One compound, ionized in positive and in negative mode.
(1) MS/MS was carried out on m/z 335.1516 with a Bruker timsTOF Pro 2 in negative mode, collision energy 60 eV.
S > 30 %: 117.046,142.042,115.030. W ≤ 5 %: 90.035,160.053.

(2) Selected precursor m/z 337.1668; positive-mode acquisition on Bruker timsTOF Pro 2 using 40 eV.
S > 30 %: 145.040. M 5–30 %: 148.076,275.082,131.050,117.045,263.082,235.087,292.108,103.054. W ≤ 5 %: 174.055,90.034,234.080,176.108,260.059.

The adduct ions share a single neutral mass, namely 336.1589 from 335.1516 as [M-H]-; 336.1595 from 337.1668 as [M+H]+.
formula: C19H20N4O2
fragments: from the [M+H]+ precursor, 275.082 C17H11N2O2+, 148.076 C9H10NO+, 145.040 C8H5N2O+, 131.050 C9H7O+, 117.045 C7H5N2+
smiles: CN(C)C(=O)c1cccc(CCNC(=O)c2cccc3cn[nH]c23)c1
